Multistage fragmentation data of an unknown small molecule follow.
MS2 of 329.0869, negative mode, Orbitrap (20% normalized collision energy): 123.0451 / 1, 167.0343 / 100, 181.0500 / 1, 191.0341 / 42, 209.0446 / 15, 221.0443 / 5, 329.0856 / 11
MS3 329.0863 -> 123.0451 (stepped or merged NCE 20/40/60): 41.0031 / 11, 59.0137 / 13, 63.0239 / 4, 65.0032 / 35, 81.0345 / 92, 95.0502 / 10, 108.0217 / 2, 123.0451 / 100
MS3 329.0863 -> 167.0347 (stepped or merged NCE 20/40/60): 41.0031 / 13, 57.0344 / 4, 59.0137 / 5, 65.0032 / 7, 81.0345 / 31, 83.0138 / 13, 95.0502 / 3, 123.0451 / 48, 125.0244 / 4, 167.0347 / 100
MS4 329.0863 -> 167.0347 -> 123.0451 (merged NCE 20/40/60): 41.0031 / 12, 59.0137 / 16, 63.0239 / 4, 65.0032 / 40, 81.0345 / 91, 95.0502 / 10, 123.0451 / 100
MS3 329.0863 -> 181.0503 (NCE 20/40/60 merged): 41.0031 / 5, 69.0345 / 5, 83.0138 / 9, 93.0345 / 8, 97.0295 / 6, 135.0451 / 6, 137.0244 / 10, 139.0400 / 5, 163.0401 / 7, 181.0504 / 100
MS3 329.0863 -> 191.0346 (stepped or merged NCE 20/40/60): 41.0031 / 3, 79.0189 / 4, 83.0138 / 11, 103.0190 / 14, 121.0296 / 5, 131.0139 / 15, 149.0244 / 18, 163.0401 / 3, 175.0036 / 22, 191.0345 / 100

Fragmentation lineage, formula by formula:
C14H17O9- -(C7H10O7)-> C7H7O2-
C14H17O9- -(C6H10O5)-> C8H7O4- -(CO2)-> C7H7O2-
C14H17O9- -(C5H8O5)-> C9H9O4-
C14H17O9- -(C4H10O5)-> C10H7O4-
1. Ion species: [M-H]-
2. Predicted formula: C14H18O9
3. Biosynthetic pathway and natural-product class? Polyketides / Phloroglucinols / Acyl phloroglucinols
4. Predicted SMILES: CC(=O)c1c(O)cc(OC2OC(CO)C(O)C(O)C2O)cc1O
5. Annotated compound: Phloracetophenone 4'-O-glucoside
